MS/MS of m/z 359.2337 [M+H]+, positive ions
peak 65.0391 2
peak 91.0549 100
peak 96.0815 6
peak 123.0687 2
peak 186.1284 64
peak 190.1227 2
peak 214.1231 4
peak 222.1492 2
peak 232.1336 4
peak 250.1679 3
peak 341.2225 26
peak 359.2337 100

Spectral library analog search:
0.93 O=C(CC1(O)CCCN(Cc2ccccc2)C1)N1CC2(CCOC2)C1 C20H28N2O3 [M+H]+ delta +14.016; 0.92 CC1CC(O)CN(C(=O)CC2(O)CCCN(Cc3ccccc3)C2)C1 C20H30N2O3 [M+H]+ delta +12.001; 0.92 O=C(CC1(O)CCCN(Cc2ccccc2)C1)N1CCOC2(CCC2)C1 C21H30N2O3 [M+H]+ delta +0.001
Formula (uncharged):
C21H30N2O3
What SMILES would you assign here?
O=C(CC1(O)CCCN(Cc2ccccc2)C1)N1CC2(CCCOC2)C1
Name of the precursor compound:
2-(1-benzyl-3-hydroxypiperidin-3-yl)-1-{6-oxa-2-azaspiro[3.5]nonan-2-yl}ethan-1-one
MS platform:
Bruker timsTOF Pro 2
Which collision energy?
stepped 20/40/60 eV
Collision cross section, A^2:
191.4
